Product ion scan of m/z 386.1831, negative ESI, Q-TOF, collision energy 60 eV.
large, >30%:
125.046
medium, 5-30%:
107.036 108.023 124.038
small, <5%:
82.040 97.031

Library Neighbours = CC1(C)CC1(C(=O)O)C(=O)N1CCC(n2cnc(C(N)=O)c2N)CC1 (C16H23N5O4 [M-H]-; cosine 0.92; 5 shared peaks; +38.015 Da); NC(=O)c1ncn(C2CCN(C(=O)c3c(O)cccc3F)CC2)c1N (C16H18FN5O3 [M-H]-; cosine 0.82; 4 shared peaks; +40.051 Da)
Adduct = [M+HCOO]-
Neutral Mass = 341.1852
Formula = C18H23N5O2
Fragments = 125.046 C4H5N4O-, 82.040 C3H4N3-
Groups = amide; benzene ring; piperidine; imidazole
Name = 5-amino-1-[1-(2-ethylbenzoyl)piperidin-4-yl]-1H-imidazole-4-carboxamide
Smiles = CCc1ccccc1C(=O)N1CCC(n2cnc(C(N)=O)c2N)CC1
